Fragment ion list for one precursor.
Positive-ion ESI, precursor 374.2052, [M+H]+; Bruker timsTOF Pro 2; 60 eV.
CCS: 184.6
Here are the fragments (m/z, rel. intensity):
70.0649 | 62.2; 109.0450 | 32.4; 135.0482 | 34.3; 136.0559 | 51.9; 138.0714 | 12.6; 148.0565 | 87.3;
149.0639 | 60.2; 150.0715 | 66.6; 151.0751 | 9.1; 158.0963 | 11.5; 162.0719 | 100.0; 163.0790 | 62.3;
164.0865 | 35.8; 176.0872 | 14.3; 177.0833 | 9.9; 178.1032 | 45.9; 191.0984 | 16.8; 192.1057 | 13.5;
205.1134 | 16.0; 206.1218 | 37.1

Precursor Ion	C21H26F2N3O+
Formula	C21H25F2N3O
Rdbe	10
Smiles	CC(NC(=O)Cc1ccc(F)cc1)c1cc(F)ccc1N1CCN(C)CC1
Name	N-{1-[5-fluoro-2-(4-methylpiperazin-1-yl)phenyl]ethyl}-2-(4-fluorophenyl)acetamide
